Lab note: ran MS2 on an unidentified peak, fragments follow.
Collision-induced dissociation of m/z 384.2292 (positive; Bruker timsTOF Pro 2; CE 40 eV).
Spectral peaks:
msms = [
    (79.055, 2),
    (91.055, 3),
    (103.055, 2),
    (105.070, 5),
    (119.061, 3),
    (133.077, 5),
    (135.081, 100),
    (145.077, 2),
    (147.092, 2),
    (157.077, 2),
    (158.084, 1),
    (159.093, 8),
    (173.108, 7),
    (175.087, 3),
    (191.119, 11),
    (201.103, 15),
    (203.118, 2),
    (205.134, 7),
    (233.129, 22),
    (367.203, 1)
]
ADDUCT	[M+H]+
FORMULA	C22H29N3O3
SMILES	COCCn1nccc1C12CCC(C1)C2C(=O)NCc1cc(C)cc(OC)c1
